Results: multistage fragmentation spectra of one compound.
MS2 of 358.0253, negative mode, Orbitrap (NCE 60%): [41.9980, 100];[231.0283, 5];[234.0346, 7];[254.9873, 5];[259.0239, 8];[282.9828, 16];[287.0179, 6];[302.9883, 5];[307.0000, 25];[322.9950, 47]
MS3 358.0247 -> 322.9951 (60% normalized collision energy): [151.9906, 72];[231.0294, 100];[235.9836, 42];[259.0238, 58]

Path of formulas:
C16H9ClF4NO2- -(CH4F)-> C15H5ClF3NO2-
- The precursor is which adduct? [M-H]-
- Predicted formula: C16H10ClF4NO2
- What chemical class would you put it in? Indoles and derivatives / Indolines
- SMILES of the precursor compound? COc1ccc(Cl)cc1C1(F)C(=O)Nc2cc(C(F)(F)F)ccc21
- Common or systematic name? Flindokalner
